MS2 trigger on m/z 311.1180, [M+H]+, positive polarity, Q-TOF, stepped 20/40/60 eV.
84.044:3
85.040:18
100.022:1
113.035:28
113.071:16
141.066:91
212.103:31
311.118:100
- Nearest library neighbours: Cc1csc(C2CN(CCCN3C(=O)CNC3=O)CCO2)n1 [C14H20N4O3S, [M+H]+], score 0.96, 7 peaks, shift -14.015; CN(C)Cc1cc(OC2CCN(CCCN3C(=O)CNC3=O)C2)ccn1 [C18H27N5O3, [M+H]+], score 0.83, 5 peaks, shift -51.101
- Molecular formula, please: C13H18N4O3S
- Formula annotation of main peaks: 212.103 C9H14N3O3+; 141.066 C6H9N2O2+; 113.035 C4H5N2O2+
- Please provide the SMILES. O=C1CNC(=O)N1CCCN1CCOC(c2nccs2)C1
